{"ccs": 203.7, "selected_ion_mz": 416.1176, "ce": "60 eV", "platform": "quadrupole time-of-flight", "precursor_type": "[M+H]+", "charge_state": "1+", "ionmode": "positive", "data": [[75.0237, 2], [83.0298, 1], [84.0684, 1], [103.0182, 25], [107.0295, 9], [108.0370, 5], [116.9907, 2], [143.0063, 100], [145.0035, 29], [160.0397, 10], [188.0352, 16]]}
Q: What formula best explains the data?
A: C21H19ClFN3O3
Q: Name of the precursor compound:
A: 5-{4-[(2-chloro-6-fluorophenyl)methyl]piperazine-1-carbonyl}-2-methyl-2,3-dihydro-1H-isoindole-1,3-dione
Q: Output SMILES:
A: CN1C(=O)c2ccc(C(=O)N3CCN(Cc4c(F)cccc4Cl)CC3)cc2C1=O
